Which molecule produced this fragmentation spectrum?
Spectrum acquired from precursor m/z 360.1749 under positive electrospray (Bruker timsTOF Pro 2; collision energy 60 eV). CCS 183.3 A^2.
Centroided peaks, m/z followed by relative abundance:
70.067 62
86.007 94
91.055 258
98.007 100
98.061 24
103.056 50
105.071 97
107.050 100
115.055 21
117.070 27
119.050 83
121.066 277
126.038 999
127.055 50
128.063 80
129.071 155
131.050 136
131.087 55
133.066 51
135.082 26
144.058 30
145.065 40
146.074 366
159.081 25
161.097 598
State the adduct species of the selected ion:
[M+H]+
Monoisotopic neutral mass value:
359.1667
Parent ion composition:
C19H26N3O2S+
Interpret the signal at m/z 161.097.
C11H13O+
Which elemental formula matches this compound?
C19H25N3O2S
Sum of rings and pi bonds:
9
Groups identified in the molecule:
amide; methoxy; secondary amine; benzene ring; pyrrolidine; thiazole
Structure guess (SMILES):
COc1ccc(C2CCCN2C(=O)CNC(C)(C)c2nccs2)cc1
Substance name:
1-[2-(4-methoxyphenyl)pyrrolidin-1-yl]-2-{[2-(1,3-thiazol-2-yl)propan-2-yl]amino}ethan-1-one
